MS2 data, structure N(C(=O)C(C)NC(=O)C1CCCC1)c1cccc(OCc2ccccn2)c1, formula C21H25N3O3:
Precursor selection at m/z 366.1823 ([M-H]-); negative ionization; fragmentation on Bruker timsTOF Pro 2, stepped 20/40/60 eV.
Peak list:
m/z 366.1827(81%) [C21H24N3O3-], 274.1321(12%), 270.1254(8%) [C15H16N3O2-], 199.0876(18%) [C12H11N2O-], 166.0870(9%) [C9H12NO2-], 134.0250(100%) [C7H4NO2-], 107.0380(26%) [C6H5NO-], 91.0190(2%) [C6H3O-]
